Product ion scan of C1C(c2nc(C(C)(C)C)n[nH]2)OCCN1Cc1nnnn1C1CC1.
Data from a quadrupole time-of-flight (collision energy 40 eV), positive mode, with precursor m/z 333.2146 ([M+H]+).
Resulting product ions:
mz=84.0447 int=10
mz=135.0926 int=20
mz=152.1192 int=100
mz=158.0611 int=77
mz=178.1344 int=16
mz=195.1612 int=31
mz=223.1561 int=50
CCS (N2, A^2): 178.1
